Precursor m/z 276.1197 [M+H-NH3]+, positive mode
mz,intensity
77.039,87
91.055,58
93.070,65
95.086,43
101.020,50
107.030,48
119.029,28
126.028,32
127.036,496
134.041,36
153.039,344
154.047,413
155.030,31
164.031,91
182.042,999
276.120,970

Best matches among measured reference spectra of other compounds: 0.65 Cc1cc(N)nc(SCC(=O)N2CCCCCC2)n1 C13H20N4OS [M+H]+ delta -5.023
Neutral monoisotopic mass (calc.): 292.1387
Formula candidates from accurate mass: C16H18F2N2O (+0.9 ppm), C19H17FN2 (+4.8 ppm), C10H21ClN6O2 (-8.5 ppm); 23 CHNOPSFCl formulas within 10 ppm
From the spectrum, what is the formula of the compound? C16H18F2N2O
Can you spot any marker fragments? 77.039 = phenyl
Does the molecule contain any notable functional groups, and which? amide, primary amine, benzene ring, aryl fluoride
SMILES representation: C1C(N)C2CC(C(=O)N3Cc4cc(F)c(F)cc4C3)CC12
Instrument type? Bruker timsTOF Pro 2
Which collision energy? 20/40/60 eV combined
Collision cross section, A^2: 158.6
